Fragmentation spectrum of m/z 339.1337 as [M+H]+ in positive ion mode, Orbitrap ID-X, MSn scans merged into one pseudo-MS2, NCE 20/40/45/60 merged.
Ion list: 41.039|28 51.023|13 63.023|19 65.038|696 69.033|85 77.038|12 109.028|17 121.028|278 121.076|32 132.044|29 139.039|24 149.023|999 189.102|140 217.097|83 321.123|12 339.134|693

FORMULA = C19H18N2O4
SMILES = Cc1cc(NC(=O)c2ccc3c(c2)OCO3)ccc1N1CCCC1=O
